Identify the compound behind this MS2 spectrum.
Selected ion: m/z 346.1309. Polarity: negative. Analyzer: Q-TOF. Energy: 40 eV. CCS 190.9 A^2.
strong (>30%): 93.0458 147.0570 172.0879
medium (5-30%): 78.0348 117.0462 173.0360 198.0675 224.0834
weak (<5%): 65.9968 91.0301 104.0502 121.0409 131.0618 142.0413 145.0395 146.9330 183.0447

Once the [M-H]- adduct is accounted for, M = 346.1309 + 1.0073 = 347.1382 Da.
For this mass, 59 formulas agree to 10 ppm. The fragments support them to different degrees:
C19H17N5O2 -0.1 ppm, 100%
C10H19FN9O2P -0.5 ppm, 100%
C16H18FN5O3 -3.4 ppm, 100%
C17H22N3O3P -4.9 ppm, 100%
C18H22ClN3O2 -5.4 ppm, 100%
Result: C19H17N5O2 (-0.1 ppm, RDBE 14). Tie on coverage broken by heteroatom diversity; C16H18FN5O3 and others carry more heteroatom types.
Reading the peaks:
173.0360 C9H5N2O2-, loss of C10H11N3
172.0879 C10H10N3-, loss of C9H6N2O2
147.0570 C8H7N2O-, loss of C11H9N3O
93.0458 C5H5N2-, loss of C14H11N3O2
78.0348 C5H4N-, loss of C14H12N4O2
Fragments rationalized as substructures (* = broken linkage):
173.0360 *C(=O)Nc1ccc2c(c1)C(=O)NC2
172.0879 *c1cnn(-c2ccccn2)c1CC
147.0570 *Nc1ccc2c(c1)C(=O)NC2
93.0458 *c1cnn(*)c1CC
Hence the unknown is CCc1c(C(=O)Nc2ccc3c(c2)C(=O)NC3)cnn1-c1ccccn1, corresponding to C19H17N5O2.
